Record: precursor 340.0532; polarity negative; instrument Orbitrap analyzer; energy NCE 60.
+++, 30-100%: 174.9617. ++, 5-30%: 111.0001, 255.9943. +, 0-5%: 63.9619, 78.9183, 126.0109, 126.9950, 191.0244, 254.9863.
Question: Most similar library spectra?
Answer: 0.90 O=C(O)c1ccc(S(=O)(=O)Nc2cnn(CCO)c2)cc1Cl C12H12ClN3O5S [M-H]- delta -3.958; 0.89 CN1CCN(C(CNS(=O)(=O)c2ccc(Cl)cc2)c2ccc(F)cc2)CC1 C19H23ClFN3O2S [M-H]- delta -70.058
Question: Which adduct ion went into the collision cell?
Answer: [M-H]-
Question: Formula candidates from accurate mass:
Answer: C14H16ClN3O3S (+1.1 ppm), C15H11F4N3S (-1.5 ppm), C9H11ClF3N7O2 (-3.0 ppm); 57 CHNOPSFCl formulas within 5 ppm
Question: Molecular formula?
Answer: C14H16ClN3O3S
Question: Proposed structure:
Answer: O1CCC(n2cc(NS(=O)(=O)c3cccc(Cl)c3)cn2)CC1
